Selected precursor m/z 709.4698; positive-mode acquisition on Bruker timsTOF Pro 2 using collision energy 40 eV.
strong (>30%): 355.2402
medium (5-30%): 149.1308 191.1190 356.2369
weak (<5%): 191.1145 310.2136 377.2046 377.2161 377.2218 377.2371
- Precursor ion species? [2M+H]+
- Empirical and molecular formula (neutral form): C22H30N2O2
- Ion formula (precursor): C44H61N4O4+
- Assign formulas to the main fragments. 191.1190 C11H15N2O+; 149.1308 C11H17+
- Compound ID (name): 1-(decahydronaphthalene-1-carbonyl)-3-phenylpyrrolidine-3-carboxamide
- Connectivity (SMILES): NC(=O)C1(c2ccccc2)CCN(C(=O)C2CCCC3CCCCC32)C1
